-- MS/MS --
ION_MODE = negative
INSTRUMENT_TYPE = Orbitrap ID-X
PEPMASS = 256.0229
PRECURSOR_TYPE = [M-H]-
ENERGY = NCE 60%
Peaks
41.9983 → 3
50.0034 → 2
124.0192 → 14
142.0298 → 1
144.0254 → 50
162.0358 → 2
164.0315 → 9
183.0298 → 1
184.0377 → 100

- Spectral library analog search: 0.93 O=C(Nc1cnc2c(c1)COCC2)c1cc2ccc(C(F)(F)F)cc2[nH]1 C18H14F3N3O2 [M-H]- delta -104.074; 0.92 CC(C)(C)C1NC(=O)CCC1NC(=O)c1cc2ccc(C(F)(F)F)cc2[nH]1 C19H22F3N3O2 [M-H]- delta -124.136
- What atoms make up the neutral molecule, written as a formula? C11H6F3NO3
- Translate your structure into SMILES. O=C(O)c1ncoc1-c1cccc(C(F)(F)F)c1
- Annotated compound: 5-[3-(trifluoromethyl)phenyl]-1,3-oxazole-4-carboxylic acid
